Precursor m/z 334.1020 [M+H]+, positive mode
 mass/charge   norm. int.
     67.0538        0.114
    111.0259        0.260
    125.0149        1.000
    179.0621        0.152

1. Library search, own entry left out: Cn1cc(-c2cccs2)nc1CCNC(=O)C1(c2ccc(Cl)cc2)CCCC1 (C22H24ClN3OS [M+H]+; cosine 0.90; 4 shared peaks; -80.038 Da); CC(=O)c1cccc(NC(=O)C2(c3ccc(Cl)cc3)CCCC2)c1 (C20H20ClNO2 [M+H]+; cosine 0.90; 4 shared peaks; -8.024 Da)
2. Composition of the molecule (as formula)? C18H20ClNOS
3. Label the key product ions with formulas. 179.0621 C11H12Cl+; 125.0149 C7H6Cl+; 111.0259 C6H7S+; 67.0538 C5H7+
4. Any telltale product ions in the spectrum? 125.0149 = chlorobenzyl
5. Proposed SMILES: O=C(NCCc1ccsc1)C1(c2ccc(Cl)cc2)CCCC1
6. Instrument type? Orbitrap ID-X
7. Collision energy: NCE 60%
